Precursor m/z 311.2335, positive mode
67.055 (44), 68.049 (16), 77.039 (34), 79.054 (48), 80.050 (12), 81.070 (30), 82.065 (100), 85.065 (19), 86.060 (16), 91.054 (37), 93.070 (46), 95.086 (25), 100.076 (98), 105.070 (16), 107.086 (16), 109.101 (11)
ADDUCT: [M+H]+
CANDIDATE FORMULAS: C17H30N2O3 (+1.9 ppm), C12H31ClN6O (+4.6 ppm), C17H33ClF2 (+7.5 ppm); 12 CHNOPSFCl formulas within 10 ppm
FORMULA: C17H30N2O3
PRECURSOR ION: C17H31N2O3+
FRAGMENTS: 100.076 C5H10NO+; 93.070 C7H9+; 82.065 C5H8N+; 79.054 C6H7+; 67.055 C5H7+
SMILES: O=C(CN1CC(O)CC1C1CCCCC1)NCC1CCCO1
INSTRUMENT: Bruker timsTOF Pro 2
COLLISION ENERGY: 60 eV
CCS: 182.2
